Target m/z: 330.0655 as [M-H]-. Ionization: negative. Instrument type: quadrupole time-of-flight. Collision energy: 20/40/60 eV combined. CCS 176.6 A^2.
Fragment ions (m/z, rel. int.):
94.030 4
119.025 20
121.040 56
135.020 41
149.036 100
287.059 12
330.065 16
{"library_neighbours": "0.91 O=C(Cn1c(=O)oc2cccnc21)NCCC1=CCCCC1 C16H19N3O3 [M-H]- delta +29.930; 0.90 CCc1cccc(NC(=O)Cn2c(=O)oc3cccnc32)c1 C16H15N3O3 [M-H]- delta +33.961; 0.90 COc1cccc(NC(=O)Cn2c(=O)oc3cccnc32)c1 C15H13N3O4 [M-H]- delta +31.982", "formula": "C16H14ClN3O3", "smiles": "Cc1cc(C)c(NC(=O)Cn2c(=O)oc3cccnc32)c(Cl)c1"}
